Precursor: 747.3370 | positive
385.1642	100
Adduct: [2M+Na]+
Formula: C21H22N4O2
Instrument: Bruker timsTOF Pro 2
Collision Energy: 40 eV
Ccs: 262.0
